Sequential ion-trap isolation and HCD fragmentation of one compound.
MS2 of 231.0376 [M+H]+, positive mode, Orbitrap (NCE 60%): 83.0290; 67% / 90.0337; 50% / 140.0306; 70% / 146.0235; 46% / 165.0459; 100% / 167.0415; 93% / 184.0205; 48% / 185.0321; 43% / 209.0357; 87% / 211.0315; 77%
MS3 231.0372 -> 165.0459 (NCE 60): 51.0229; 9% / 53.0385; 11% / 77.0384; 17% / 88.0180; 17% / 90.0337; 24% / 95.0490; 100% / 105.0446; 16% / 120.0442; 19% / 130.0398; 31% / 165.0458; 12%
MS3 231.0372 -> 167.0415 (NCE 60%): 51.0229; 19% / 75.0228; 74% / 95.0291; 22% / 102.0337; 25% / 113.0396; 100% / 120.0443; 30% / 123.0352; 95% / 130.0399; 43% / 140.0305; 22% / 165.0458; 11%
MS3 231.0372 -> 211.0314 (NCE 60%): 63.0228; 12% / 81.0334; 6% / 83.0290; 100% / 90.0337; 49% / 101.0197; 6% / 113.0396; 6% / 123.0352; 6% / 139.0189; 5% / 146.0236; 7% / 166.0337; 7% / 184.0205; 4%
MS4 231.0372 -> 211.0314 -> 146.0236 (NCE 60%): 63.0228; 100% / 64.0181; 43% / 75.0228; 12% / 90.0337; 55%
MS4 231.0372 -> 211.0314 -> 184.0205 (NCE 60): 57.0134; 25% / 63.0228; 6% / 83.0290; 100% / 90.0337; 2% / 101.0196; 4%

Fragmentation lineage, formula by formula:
C9H6F3N2O2+ -(CF2O)-> C8H6FN2O+
C9H6F3N2O2+ -(CHFO2)-> C8H5F2N2+
C9H6F3N2O2+ -(FH)-> C9H5F2N2O2+ -(CHF2N)-> C8H4NO2+
C9H6F3N2O2+ -(FH)-> C9H5F2N2O2+ -(CHN)-> C8H4F2NO2+
Top-ranked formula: C9H5F3N2O2
Can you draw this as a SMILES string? O=C(O)c1ccc2nc(C(F)(F)F)[nH]c2c1
